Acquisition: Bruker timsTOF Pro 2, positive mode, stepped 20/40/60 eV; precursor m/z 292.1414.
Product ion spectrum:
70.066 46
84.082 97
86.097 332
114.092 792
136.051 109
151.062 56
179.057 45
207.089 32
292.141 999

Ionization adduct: [M+H]+. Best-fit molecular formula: C13H17N5O3. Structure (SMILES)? COc1cc(-c2noc(C3CN(C)CC(C)O3)n2)ncn1. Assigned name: (2R,6R)-2-[3-(6-methoxypyrimidin-4-yl)-1,2,4-oxadiazol-5-yl]-4,6-dimethylmorpholine.
